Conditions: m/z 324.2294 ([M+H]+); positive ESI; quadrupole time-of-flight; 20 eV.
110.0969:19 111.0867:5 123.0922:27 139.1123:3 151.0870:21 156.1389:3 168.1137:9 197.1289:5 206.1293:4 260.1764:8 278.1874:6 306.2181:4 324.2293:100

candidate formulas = C15H34NO4P (-1.3 ppm), C17H29N3O3 (+3.8 ppm), C12H30ClN7O (+6.5 ppm), C12H27F2N7O (-7.4 ppm); 16 CHNOPSFCl formulas within 10 ppm
formula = C17H29N3O3
fragments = 260.1764 C15H22N3O+, 168.1137 C8H14N3O+, 151.0870 C8H11N2O+, 123.0922 C7H11N2+, 110.0969 C7H12N+
groups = amide, alcohol, pyrazole
smiles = CCOC1CC(O)(CNC(=O)Cc2c(C)nn(C)c2C)C1(C)C
